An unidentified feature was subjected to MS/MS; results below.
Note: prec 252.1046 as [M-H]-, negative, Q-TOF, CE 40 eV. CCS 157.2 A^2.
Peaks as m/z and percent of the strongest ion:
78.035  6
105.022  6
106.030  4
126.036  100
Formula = C13H16FNO3
Smiles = O=C(CC1CCOCC1)Nc1c(O)cccc1F
